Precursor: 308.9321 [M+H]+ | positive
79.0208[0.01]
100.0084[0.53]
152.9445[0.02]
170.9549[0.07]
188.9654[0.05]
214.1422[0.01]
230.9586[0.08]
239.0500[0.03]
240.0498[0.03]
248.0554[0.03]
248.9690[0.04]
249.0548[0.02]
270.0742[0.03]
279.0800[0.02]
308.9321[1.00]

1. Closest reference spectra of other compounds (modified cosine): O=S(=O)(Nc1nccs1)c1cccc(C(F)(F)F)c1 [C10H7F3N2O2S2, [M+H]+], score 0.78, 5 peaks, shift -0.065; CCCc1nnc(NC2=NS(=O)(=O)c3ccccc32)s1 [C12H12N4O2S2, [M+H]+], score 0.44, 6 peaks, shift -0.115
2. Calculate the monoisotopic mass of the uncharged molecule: 307.9248
3. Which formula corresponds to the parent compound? C9H6Cl2N2O2S2
4. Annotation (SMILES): O=S(=O)(Nc1nccs1)c1cc(Cl)ccc1Cl
5. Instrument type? Orbitrap ID-X
6. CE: NCE 20
